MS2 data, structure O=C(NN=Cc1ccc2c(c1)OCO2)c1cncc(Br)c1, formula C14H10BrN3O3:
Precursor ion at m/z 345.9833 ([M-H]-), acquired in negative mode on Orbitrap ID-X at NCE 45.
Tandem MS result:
• 41.998 — 21 CNO-;
• 78.918 — 100 Br-;
• 118.029 — 38 C7H4NO-
